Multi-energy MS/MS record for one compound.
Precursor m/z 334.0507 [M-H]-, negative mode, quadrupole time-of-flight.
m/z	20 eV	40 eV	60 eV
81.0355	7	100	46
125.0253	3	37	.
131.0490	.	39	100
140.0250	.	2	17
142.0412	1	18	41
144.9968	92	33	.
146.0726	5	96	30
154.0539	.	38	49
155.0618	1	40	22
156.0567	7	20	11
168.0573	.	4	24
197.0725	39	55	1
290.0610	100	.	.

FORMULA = C14H13N3O5S
SMILES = CNc1ccc(C#N)cc1NS(=O)(=O)c1cc(C(=O)O)oc1C
